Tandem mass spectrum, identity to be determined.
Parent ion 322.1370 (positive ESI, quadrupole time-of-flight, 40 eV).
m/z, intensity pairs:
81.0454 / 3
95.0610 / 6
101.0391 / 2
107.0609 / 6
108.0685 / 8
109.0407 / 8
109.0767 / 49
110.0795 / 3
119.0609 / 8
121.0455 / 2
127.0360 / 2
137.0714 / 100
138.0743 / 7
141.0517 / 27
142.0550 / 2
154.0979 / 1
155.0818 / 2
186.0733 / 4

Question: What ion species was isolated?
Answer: [M+H]+
Question: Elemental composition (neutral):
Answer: C16H17F2N3O2
Question: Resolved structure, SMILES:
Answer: O=C(CCc1cccc(F)c1F)NC1(c2ncc[nH]2)CCOC1
